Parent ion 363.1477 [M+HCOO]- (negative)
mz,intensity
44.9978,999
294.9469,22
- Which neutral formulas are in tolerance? C8H21ClF2N8O (0.0 ppm), C16H19FN4O2 (+0.9 ppm), C12H24F2O7 (+1.5 ppm), C13H20F2N4O3 (-2.7 ppm); 17 CHNOPSFCl formulas within 5 ppm
- State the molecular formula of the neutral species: C16H19FN4O2
- Formula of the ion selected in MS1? C17H20FN4O4-
- Molecular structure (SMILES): Cc1cc(F)ccc1C(O)Cn1cc(CN2CCCC2=O)nn1
- MS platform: Orbitrap ID-X
- Collision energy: NCE 15/20/60 merged
